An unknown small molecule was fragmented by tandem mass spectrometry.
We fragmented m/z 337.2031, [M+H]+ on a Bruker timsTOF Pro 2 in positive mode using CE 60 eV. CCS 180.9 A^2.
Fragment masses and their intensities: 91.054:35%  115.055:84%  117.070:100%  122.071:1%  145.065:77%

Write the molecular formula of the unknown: C20H24N4O. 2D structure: c12cc(C(=O)N3CCCN(c4ccc(C)nn4)CC3)ccc1CCC2.
